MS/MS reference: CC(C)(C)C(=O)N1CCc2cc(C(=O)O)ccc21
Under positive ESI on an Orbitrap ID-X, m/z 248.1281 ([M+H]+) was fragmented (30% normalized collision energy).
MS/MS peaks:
Peak m/z     Relative     annotation
======================================
57.0696      100          C4H9+
105.0331     2            C7H5O+
120.0804     5            C8H10N+
146.0598     7            C9H8NO+
164.0704     5            C9H10NO2+
248.1280     24           C14H18NO3+
